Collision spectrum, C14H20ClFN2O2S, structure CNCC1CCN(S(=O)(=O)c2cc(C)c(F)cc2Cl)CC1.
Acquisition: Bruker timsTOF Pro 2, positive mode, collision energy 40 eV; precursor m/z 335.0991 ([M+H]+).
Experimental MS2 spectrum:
82.0654	36	C5H8N+
84.0812	48	C5H10N+
85.0890	28	C5H11N+
96.0818	71	C6H10N+
97.0889	149	C6H11N+
107.0294	29	C7H4F+
131.0062	42	C6H5ClF+
143.0062	602	C7H5ClF+
159.0012	506
171.0125	359
206.9681	999	C7H5ClFO2S+
235.9954	53
250.0100	28	C9H10ClFNO2S+
304.0581	466	C13H16ClFNO2S+
